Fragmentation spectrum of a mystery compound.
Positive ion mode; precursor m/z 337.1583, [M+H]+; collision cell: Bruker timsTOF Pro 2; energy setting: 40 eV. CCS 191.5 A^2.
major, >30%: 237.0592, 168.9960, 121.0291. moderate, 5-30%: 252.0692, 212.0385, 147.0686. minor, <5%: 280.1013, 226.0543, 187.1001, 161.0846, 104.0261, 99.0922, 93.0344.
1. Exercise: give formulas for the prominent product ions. 237.0592 C12H13O3S+; 212.0385 C9H10NO3S+; 168.9960 C7H5O3S+
2. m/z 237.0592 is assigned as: C12H13O3S+
3. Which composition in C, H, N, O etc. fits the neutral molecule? C17H24N2O3S
4. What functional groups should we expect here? amide, secondary amine, benzene ring, piperazine
5. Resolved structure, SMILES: CC1CNCCN1C(=O)c1ccc(S(=O)(=O)C2CCCC2)cc1
6. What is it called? 1-[4-(cyclopentanesulfonyl)benzoyl]-2-methylpiperazine
